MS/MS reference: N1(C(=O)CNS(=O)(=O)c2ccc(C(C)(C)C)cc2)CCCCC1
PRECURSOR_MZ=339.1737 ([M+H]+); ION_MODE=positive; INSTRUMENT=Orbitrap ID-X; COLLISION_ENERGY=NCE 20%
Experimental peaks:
big peaks [>30%]: [339.1731 [C17H27N2O3S+]]
mid-size peaks [5-30%]: [86.0962 [C5H12N+] 112.0755 [C6H10NO+] 205.0640 [C7H13N2O3S+] 321.1628 [C17H25N2O2S+]]
small peaks [<5%]: [181.0681 [C10H13OS+] 197.0631 [C10H13O2S+] 293.1679 [C16H25N2OS+]]
